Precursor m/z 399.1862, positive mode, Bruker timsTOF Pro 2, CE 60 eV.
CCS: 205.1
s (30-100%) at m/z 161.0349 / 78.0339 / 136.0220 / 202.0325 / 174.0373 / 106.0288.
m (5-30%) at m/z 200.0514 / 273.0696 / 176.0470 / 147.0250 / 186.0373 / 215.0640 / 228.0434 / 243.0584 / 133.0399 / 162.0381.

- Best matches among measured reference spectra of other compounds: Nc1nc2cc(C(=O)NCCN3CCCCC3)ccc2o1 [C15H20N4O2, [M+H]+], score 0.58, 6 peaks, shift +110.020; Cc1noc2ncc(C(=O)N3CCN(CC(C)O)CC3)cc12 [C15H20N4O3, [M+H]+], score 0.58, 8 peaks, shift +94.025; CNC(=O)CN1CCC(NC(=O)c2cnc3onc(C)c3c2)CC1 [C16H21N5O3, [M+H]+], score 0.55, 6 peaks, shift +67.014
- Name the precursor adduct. [M+H]+
- What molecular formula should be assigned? C21H26N4O2S
- Equivalents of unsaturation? 11
- Deduced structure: CNCC1CCCN(C(=O)c2cc(-c3cc(C)sc3C)nc3onc(C)c23)C1
